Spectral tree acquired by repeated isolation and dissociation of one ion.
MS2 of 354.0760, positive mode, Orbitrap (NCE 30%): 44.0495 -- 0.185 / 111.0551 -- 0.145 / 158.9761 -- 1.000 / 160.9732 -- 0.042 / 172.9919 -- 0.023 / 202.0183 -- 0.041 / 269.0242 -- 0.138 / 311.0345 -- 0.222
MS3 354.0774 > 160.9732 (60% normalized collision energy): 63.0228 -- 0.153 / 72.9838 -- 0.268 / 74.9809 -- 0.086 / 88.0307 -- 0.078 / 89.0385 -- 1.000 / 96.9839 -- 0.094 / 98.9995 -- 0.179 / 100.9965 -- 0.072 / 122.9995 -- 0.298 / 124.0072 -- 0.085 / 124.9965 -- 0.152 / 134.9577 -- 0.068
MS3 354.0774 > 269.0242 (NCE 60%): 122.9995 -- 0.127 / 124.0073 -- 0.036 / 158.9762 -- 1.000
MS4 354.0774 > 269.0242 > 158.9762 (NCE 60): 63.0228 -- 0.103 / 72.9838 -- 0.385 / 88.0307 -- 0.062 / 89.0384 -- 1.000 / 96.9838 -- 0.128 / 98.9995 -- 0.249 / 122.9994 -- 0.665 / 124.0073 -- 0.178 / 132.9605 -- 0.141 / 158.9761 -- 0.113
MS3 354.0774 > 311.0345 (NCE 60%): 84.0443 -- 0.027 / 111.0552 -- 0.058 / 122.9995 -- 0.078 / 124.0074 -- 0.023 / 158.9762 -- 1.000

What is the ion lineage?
C16H18Cl2N3O2+ -(C4H7NO)-> C12H11Cl2N2O+ -(C5H6N2O)-> C7H5Cl2+
C16H18Cl2N3O2+ -(C2H5N)-> C14H13Cl2N2O2+
Q: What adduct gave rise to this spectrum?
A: [M+H]+
Q: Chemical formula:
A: C16H17Cl2N3O2
Q: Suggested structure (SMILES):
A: CC(N)CC(=O)Nc1ccc(=O)n(Cc2ccc(Cl)c(Cl)c2)c1
